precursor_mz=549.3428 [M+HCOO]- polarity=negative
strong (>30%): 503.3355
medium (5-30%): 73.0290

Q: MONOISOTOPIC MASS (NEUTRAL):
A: 504.3451
Q: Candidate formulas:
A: C30H48O6 (-1.0 ppm), C21H47F3N6O2S (+2.5 ppm), C23H46ClFN8O (-4.2 ppm), C26H49F5OS (+4.3 ppm), C24H46F2N6OS (+4.8 ppm); 37 CHNOPSFCl formulas within 5 ppm
Q: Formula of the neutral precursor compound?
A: C30H48O6
Q: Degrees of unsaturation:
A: 7
Q: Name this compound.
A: Terminolic acid
Q: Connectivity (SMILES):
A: CC1(C)CCC2(C(=O)O)CCC3(C)C(=CCC4C5(C)CC(O)C(O)C(C)(CO)C5C(O)CC43C)C2C1
Q: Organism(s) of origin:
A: Centella asiatica, Siphoneugena densiflora, among others
Q: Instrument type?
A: Orbitrap ID-X
Q: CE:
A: NCE 60%
